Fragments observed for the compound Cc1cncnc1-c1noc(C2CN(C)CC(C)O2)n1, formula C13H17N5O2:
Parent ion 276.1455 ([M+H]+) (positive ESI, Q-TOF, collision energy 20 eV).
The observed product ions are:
small peaks at m/z 84.0814 120.0562 163.0621.
mid-size peaks at m/z 86.0970 135.0670.
big peaks at m/z 114.0917 276.1461.
Ion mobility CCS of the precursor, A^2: 174.7
